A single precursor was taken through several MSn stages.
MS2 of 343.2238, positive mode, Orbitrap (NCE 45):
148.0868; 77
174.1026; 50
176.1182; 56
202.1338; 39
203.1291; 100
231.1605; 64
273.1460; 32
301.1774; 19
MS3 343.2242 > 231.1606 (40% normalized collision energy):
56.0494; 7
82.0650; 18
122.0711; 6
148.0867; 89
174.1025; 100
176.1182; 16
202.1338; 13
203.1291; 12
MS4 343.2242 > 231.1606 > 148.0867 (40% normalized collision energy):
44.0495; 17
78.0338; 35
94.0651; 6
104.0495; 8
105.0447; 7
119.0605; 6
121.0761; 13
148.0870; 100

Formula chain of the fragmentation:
C18H27N6O+ -(C5H8N2O)-> C13H19N4+ -(C5H9N)-> C8H10N3+
{"adduct": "[M+H]+", "formula": "C18H26N6O", "smiles": "CC(C)c1noc(CN2CCN(c3cc(C4CCC4)ncn3)CC2)n1"}
